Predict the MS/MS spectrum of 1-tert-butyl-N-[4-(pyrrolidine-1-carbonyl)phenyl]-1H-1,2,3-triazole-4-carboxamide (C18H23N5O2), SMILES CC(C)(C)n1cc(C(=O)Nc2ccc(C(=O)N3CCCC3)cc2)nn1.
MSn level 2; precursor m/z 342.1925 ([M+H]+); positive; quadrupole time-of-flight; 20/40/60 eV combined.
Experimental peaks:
286.1308	100% C14H16N5O2+
342.1932	36% C18H24N5O2+
201.1029	21% C12H13N2O+
130.0295	18% C8H4NO+
217.0978	15% C12H13N2O2+
146.0245	14% C8H4NO2+
230.1298	14%
175.1003	9%
159.0560	8% C9H7N2O+
187.0511	8% C10H7N2O2+
120.0455	8% C7H6NO+
98.0613	6% C5H8NO+
